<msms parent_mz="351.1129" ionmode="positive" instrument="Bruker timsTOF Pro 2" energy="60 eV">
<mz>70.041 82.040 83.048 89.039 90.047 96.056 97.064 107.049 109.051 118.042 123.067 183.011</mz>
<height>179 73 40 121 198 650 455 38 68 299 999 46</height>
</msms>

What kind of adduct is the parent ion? [M+H]+. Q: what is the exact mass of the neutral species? 350.1049. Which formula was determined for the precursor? C15H19N4O4S+. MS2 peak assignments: 183.011 C8H7O3S+; 123.067 C5H7N4+; 109.051 C4H5N4+; 96.056 C4H6N3+; 90.047 C7H6+; 89.039 C7H5+; 82.040 C3H4N3+; 70.041 C2H4N3+. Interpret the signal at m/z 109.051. C4H5N4+. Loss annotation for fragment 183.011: C7H12N4O. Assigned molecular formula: C15H18N4O4S. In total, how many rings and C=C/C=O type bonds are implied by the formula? 9. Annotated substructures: ester, sulfonamide, benzene ring. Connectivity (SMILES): CCOC(=O)c1ccc(C)c(S(=O)(=O)N2CCn3cnnc3C2)c1. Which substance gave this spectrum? ethyl 4-methyl-3-{5H,6H,7H,8H-[1,2,4]triazolo[4,3-a]pyrazine-7-sulfonyl}benzoate.
